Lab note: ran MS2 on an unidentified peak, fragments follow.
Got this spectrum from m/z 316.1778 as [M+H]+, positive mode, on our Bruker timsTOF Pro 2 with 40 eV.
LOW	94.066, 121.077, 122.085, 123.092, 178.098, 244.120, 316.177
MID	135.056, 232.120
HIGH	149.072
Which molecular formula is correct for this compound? C16H21N5O2
In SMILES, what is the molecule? CN(C)c1ccc(C(=O)Nc2cnn(CC3CCCO3)c2)cn1
